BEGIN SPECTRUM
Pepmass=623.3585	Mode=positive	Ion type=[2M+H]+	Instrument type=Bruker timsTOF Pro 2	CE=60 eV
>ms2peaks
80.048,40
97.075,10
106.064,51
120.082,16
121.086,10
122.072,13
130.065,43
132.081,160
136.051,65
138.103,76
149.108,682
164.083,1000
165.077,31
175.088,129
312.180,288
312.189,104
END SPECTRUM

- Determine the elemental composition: C17H21N5O
- Canonical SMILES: Cn1cc(NC(=O)N2CCCC2c2cccnc2)c(C2CC2)n1
